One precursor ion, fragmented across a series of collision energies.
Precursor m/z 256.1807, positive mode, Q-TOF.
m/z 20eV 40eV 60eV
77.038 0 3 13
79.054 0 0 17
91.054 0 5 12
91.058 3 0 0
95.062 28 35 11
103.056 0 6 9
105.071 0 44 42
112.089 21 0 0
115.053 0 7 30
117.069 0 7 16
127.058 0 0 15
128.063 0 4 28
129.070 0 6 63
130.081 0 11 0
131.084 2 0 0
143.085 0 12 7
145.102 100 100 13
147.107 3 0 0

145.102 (C11H13+) dominates at low energy and 129.070 (C10H9+) at high energy.
ADDUCT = [M+H]+
FRAGMENTS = 145.102 C11H13+; 143.085 C11H11+; 129.070 C10H9+; 128.063 C10H8+; 112.089 C5H10N3+; 105.071 C8H9+; 95.062 C5H7N2+; 91.054 C7H7+
FORMULA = C16H21N3
SMILES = Cc1ccc2c(c1)C(NCc1n[nH]cc1C)CCC2
